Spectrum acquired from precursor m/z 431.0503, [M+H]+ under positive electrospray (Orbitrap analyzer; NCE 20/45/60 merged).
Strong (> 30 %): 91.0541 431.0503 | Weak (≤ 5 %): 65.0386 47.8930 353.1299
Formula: C22H15BrN4O
Fragments: 91.0541 C7H7+
Diagnostic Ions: 91.0541 = benzyl/tropylium
Smiles: O=c1c2ccccc2n2c(-c3ccc(Br)cc3)nnc2n1Cc1ccccc1
